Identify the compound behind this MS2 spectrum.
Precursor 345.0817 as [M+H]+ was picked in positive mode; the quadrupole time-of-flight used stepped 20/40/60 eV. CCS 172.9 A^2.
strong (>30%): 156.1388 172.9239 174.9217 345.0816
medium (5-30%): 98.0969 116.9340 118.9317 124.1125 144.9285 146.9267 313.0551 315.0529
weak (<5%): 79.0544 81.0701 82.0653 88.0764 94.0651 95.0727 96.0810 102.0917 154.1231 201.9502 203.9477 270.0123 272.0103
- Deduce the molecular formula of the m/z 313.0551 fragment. C13H18BrN2O2+
- State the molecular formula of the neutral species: C14H21BrN2O3
- Resolved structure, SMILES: COCCN1CCC(CNC(=O)c2coc(Br)c2)CC1
